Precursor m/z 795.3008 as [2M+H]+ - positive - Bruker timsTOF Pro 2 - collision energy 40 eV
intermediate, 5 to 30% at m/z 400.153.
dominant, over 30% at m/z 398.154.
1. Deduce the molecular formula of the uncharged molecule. C21H23N3O3S
2. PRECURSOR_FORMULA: C42H47N6O6S2+
